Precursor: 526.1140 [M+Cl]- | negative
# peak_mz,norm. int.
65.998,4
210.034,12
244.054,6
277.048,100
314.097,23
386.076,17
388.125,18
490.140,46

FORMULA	C25H25N5O2S2
PRECURSOR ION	C25H25ClN5O2S2-
FRAGMENTS	490.140 C25H24N5O2S2-, 314.097 C16H16N3O2S-, 277.048 C13H13N2OS2-
SMILES	CCC(Sc1nc(=O)cc(N)n1CCc1ccccc1)C(=O)Nc1nc(-c2ccccc2)cs1
INSTRUMENT	Orbitrap ID-X
COLLISION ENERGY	NCE 15%
